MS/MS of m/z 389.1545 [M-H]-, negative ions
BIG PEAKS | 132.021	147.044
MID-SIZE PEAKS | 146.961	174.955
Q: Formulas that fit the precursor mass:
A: C15H29F2O7P (-0.3 ppm), C20H26N2O4S (+1.1 ppm), C16H30F3O3PS (+3.2 ppm); 58 CHNOPSFCl formulas within 5 ppm
Q: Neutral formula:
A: C20H26N2O4S
Q: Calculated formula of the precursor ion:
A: C20H25N2O4S-
Q: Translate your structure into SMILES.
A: COc1cccc2cc(C(=O)NCC3(N4CCOCC4)CCSCC3)oc12
Q: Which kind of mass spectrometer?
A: Orbitrap ID-X
Q: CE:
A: 45% (normalized)
